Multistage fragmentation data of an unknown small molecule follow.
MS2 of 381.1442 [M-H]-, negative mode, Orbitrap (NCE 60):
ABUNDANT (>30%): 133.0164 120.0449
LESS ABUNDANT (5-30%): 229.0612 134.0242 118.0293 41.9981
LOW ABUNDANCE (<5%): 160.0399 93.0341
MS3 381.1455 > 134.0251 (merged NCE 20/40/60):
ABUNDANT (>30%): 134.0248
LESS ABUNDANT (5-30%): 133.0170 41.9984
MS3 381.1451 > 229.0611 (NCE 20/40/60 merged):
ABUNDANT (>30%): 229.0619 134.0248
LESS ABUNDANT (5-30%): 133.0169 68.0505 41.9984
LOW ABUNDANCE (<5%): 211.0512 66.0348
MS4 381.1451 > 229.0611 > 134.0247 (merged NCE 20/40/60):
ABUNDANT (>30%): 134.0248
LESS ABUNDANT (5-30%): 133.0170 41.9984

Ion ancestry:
C21H21N2O5- -(C14H17NO3)-> C7H4NO2-
C21H21N2O5- -(C9H12O2)-> C12H9N2O3- -(C5H5NO)-> C7H4NO2-
formula	C21H22N2O5
smiles	c1(=O)[nH]c2cccc(C(=O)N(Cc3ccccc3OC)CC3CCCO3)c2o1
